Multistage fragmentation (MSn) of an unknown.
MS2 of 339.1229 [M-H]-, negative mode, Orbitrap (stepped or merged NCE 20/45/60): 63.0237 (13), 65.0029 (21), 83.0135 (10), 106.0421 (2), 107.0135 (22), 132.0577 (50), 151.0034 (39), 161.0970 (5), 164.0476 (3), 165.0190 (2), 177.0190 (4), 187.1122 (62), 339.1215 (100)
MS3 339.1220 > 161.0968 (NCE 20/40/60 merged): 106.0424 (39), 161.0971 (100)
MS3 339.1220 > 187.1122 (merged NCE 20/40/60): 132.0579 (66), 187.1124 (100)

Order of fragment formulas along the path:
C20H19O5- -(C9H6O4)-> C11H13O-
C20H19O5- -(C7H4O4)-> C13H15O-
Question: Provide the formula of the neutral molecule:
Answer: C20H20O5
Question: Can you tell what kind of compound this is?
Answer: Phenylpropanoids and polyketides > Flavonoids > Flavans
Question: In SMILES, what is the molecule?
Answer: CC(C)=CCc1cc(C2CC(=O)c3c(O)cc(O)cc3O2)ccc1O
Question: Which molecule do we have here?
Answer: Licoflavanone
